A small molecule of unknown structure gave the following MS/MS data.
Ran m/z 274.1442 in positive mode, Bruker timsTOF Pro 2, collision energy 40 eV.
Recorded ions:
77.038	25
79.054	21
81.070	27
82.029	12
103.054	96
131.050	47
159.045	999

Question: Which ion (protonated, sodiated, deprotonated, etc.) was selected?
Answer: [M+H]+
Question: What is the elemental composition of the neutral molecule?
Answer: C16H19NO3
Question: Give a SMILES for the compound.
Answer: Cc1oc2ccccc2c1C(=O)N1CC(C)C(CO)C1
Question: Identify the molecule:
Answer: [(3S,4S)-4-methyl-1-(2-methyl-1-benzofuran-3-carbonyl)pyrrolidin-3-yl]methanol
